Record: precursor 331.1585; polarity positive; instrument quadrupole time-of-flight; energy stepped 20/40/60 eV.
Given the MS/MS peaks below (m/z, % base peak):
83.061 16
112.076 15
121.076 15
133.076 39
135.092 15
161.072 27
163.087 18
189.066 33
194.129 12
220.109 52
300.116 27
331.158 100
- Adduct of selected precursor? [M+H]+
- Proposed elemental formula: C14H20F2N4O3
- Putative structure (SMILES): CN1C(=O)CCC(C(=O)NCC(F)(F)CO)C1c1nccn1C
